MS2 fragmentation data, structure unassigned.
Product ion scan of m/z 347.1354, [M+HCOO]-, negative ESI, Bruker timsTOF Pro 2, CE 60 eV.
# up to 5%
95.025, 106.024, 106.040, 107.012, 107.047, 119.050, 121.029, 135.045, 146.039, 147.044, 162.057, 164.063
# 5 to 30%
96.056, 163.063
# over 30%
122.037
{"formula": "C15H18N4O3", "smiles": "COc1cccc2c1OCC(NC(=O)Nc1cnn(C)c1)C2"}
